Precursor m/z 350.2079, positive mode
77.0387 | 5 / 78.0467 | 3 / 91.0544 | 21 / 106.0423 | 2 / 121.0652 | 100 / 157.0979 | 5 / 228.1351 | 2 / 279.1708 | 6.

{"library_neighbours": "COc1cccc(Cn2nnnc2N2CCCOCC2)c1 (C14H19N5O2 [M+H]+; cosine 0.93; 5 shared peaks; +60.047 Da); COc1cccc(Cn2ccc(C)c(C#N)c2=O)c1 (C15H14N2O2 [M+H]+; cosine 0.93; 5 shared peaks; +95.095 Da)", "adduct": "[M+H]+", "formula": "C18H27N3O4", "fragments": "279.1708 C15H23N2O3+, 157.0979 C7H13N2O2+, 121.0652 C8H9O+, 91.0544 C7H7+, 77.0387 C6H5+", "smiles": "CCNC(=O)N1CCN(C(=O)C(C)OCc2cccc(OC)c2)CC1", "instrument": "Bruker timsTOF Pro 2", "collision_energy": "stepped 20/40/60 eV", "ccs": "179.7"}
